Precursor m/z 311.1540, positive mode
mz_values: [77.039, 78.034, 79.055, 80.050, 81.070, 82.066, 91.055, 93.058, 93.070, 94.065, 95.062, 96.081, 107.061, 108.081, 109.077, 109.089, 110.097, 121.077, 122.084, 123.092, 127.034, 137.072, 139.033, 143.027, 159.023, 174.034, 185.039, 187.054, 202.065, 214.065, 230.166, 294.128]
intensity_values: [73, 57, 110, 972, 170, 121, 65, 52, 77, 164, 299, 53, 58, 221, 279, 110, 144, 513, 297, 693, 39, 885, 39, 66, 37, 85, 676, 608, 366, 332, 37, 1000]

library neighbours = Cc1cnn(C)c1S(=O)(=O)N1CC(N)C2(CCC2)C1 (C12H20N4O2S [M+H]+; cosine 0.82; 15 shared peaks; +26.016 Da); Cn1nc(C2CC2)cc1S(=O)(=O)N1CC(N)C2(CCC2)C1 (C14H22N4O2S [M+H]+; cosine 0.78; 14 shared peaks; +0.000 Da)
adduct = [M+H]+
formula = C14H22N4O2S
precursor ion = C14H23N4O2S+
fragments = 294.128 C14H20N3O2S+, 123.092 C7H11N2+, 80.050 C5H6N+
rdbe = 6
smiles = Cn1nc(C2CC2)cc1S(=O)(=O)N1CC2CCCC2(N)C1
instrument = Bruker timsTOF Pro 2
collision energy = 40 eV
ccs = 177.5
